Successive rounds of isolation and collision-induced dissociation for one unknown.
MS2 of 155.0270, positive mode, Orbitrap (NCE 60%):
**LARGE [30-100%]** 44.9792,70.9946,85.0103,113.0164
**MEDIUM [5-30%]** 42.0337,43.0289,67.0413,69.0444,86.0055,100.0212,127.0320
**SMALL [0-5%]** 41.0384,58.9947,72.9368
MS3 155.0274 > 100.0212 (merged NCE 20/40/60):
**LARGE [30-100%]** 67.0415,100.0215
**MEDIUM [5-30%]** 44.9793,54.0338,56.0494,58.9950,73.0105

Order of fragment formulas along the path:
C6H7N2OS+ -(C2HNO)-> C4H6NS+
So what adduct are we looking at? [M+H-H2O]+
Which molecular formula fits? C6H8N2O2S
Give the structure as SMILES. Nc1nc(CCC(=O)O)cs1
